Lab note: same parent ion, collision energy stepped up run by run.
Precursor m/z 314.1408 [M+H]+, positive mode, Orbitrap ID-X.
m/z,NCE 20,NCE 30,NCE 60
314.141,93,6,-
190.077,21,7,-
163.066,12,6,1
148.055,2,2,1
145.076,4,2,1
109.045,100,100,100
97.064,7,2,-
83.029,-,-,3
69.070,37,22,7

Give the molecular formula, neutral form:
C16H16FN5O
Structure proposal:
Fc1cccc(Cn2cc(-c3noc(C4CCCC4)n3)nn2)c1
What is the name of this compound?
5-CYCLOPENTYL-3-{1-[(3-FLUOROPHENYL)METHYL]-1H-1,2,3-TRIAZOL-4-YL}-1,2,4-OXADIAZOLE
